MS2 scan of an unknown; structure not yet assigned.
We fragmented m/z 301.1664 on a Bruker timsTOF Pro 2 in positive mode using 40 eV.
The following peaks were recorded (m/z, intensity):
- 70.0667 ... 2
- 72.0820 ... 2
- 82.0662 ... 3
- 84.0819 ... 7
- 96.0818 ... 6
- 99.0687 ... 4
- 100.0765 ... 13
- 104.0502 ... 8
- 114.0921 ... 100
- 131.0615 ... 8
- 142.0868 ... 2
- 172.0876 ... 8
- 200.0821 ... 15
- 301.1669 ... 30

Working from [M+H]+: M = 301.1664 - 1.0073 = 300.1591 Da.
Candidates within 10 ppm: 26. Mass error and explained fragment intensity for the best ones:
C9H20N10S -0.6 ppm, 87%
C16H20N4O2 +1.7 ppm, 100%
C11H20F4N4O +6.0 ppm, 86%
C9H17FN10O +6.8 ppm, 100%
C14H19F3N4 +9.8 ppm, 94%
Fragment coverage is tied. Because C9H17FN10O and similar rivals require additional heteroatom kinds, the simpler C16H20N4O2 is chosen (+1.7 ppm; RDBE 9).
Explaining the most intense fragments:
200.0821 C11H10N3O+, loss of C5H11NO
172.0876 C10H10N3+, loss of C6H11NO2
114.0921 C6H12NO+, loss of C10H9N3O
100.0765 C5H10NO+, loss of C11H11N3O; methylene-morpholinium
96.0818 C6H10N+, loss of C10H11N3O2
84.0819 C5H10N+, loss of C11H11N3O2
Assigned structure Cc1nc(-c2ccccc2)n(CC(=O)N2CCOC(C)C2)n1; molecular formula C16H20N4O2.
